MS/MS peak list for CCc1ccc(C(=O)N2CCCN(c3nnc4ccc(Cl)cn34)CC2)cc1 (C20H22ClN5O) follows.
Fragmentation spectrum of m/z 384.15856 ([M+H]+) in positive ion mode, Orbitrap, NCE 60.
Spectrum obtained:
79.05408 7 C6H7+
103.05411 4 C8H7+
105.06982 6 C8H9+
123.08045 5
127.00573 2
133.06483 100 C9H9O+
